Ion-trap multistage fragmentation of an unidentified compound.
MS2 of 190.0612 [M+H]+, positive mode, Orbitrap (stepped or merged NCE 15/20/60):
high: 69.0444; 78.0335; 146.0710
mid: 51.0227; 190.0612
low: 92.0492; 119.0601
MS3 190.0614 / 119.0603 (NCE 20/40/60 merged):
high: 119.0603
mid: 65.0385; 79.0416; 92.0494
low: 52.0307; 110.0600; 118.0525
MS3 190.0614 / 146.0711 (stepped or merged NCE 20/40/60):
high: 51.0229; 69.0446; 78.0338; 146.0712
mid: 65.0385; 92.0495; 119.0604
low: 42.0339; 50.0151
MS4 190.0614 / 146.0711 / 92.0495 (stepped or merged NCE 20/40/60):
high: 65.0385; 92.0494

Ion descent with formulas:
C9H8N3O2+, minus CO2 gives C8H8N3+, minus C2H2N2 gives C6H6N+
Suggest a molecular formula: C9H7N3O2
Inferred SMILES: O=C(O)c1cc(-n2ccnc2)ccn1
